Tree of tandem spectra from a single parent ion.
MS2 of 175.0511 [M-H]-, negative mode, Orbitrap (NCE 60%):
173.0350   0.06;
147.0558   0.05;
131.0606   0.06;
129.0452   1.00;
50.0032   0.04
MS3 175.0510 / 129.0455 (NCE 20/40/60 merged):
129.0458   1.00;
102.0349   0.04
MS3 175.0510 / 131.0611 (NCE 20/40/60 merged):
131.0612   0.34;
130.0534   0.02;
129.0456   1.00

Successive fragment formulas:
C9H7N2O2-, minus CH2O2 gives C8H5N2-
C9H7N2O2-, minus CO2 gives C8H7N2-
Identify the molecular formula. C9H8N2O2. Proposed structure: O=C(O)Cc1c[nH]c2cnccc12.
